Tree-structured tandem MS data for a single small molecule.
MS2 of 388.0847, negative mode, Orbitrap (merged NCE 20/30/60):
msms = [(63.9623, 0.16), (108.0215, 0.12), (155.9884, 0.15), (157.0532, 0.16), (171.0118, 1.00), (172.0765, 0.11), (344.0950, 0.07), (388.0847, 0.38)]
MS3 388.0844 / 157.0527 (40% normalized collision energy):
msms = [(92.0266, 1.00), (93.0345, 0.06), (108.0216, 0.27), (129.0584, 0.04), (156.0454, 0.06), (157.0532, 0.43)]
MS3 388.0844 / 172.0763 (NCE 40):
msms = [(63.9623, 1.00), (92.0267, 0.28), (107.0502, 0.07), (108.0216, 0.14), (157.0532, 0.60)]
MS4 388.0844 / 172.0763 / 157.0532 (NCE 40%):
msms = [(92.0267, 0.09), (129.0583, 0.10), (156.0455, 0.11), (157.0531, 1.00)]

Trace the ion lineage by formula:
C19H18NO6S-, minus C9H11O5S gives C10H7NO-
C19H18NO6S-, minus C8H8O5S gives C11H10NO-, minus CH3 gives C10H7NO-
1. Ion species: [M-H]-
2. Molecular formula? C19H19NO6S
3. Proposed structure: COc1ccc(S(=O)(=O)n2cc(CCC(=O)O)c3cc(OC)ccc32)cc1
4. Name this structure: Indeglitazar
